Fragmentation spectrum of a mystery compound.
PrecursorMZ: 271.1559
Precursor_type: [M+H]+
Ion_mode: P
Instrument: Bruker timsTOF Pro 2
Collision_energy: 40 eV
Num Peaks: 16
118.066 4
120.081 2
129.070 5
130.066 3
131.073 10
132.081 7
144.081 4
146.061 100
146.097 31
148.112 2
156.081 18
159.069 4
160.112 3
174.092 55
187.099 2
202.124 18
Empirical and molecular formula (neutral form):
C15H18N4O
Annotation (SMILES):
Cc1cccc2c1N(C(=O)CCn1cncn1)CCC2
Name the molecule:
1-(8-methyl-1,2,3,4-tetrahydroquinolin-1-yl)-3-(1H-1,2,4-triazol-1-yl)propan-1-one
